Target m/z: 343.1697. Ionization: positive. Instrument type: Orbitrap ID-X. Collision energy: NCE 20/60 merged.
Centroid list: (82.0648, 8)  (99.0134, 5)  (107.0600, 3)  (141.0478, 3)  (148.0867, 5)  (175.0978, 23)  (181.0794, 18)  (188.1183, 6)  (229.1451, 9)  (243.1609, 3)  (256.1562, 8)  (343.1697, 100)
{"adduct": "[M+H]+", "formula": "C17H22N6S", "smiles": "CCc1nnc(C2CCN(c3cc(C)nc4cc(C)nn34)CC2)s1"}
